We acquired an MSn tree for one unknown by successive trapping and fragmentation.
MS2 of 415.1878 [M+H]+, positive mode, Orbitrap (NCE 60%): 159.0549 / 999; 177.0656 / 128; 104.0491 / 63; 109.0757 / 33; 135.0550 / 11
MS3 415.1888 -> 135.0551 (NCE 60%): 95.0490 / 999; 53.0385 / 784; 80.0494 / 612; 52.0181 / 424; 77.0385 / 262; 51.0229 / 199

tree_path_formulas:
C23H23N6O2+ -(C16H16N4O)-> C7H7N2O+
1. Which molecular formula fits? C23H22N6O2
2. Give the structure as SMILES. Cc1cc(NC(=O)c2nn(C)c3ccccc23)ccc1NC(=O)c1cnc2n1CCC2
